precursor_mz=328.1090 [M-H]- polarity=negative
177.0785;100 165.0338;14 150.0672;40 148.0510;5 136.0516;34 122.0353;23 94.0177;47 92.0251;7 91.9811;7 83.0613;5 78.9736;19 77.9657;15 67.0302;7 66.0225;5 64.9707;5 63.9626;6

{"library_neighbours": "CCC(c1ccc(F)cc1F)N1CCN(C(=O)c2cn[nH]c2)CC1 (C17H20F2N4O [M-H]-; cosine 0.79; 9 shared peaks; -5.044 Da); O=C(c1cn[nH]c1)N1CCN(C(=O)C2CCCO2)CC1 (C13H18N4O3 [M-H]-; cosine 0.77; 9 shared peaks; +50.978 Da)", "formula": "C12H19N5O4S", "name": "4-{[4-(1H-pyrazole-4-carbonyl)piperazin-1-yl]sulfonyl}morpholine", "smiles": "O=C(c1cn[nH]c1)N1CCN(S(=O)(=O)N2CCOCC2)CC1", "instrument": "Bruker timsTOF Pro 2", "collision_energy": "60 eV", "ccs": "179.0"}
